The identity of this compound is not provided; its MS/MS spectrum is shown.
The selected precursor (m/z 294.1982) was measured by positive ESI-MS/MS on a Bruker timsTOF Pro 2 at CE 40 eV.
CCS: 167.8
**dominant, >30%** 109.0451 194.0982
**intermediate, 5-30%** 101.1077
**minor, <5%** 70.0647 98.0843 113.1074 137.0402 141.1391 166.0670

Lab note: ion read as [M+H]+, so M = 294.1982 - 1.0073 = 293.1909 Da.
Only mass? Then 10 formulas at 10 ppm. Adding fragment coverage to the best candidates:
C16H24FN3O +2.0 ppm, 99%
C16H27N3S -5.6 ppm, 7%
C19H23N3 +5.9 ppm, 7%
Fragment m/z 109.0451 (C7H6F+) is derivable from C16H24FN3O only; C19H23N3 lacks the atoms for it.
The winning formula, C16H24FN3O, shows a +2.0 ppm deviation and RDBE 6.
Can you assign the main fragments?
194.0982 C11H13FNO+, loss of C5H12N2
141.1391 C8H17N2+, loss of C8H8FNO
113.1074 C6H13N2+, loss of C10H12FNO
109.0451 C7H6F+, loss of C9H19N3O; fluorobenzyl
101.1077 C5H13N2+, loss of C11H12FNO
Fragmentation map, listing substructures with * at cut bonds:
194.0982 *CCCNC(=O)Cc1cccc(F)c1
141.1391 *CCCN1CCN(C)CC1
113.1074 *CN1CCN(C)CC1
109.0451 *Cc1cccc(F)c1
The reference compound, C(C(=O)NCCCN1CCN(C)CC1)c1cccc(F)c1, has the formula C16H24FN3O.
